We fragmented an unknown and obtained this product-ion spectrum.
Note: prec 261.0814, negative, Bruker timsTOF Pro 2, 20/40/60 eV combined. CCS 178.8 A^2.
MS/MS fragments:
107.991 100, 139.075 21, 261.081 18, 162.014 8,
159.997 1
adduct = [M-H]-
formula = C12H14N4OS
smiles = CC(C)(C)c1nnc(NCc2cc(C#N)cs2)o1
